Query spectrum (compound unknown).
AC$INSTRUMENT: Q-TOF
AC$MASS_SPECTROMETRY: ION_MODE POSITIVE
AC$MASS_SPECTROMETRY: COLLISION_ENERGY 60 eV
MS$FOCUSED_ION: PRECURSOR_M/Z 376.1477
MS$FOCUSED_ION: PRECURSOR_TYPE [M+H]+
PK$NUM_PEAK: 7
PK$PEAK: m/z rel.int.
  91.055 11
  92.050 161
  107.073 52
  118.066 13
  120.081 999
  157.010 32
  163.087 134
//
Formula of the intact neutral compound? C19H19F2N3O3. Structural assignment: O=C(NCCc1ncccc1C)N1CC2Oc3c(F)ccc(F)c3OC2C1.
